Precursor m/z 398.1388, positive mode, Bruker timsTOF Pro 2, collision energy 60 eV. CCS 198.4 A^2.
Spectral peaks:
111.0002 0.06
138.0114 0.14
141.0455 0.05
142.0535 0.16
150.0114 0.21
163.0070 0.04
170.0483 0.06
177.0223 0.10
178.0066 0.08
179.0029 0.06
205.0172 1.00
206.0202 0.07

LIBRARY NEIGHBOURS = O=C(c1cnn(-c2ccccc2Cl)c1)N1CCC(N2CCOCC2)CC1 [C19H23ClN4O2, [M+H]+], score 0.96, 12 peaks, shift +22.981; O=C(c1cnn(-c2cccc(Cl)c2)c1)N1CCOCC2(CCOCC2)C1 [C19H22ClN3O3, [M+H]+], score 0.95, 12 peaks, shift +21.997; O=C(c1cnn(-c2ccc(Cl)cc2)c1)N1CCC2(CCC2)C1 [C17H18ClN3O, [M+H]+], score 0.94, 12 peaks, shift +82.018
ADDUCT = [M+H]+
CANDIDATE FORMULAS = C20H20ClN5O2 (+2.4 ppm), C13H22F3N7S2 (-3.8 ppm), C15H26ClFN3O4P (-4.6 ppm), C17H24ClN5O2S (-6.0 ppm); 135 CHNOPSFCl formulas within 10 ppm
FORMULA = C20H20ClN5O2
GROUPS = amide; benzene ring; pyridine; morpholine; pyrazole; aryl chloride
SMILES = O=C(NCc1cccc(N2CCOCC2)n1)c1cnn(-c2ccccc2Cl)c1
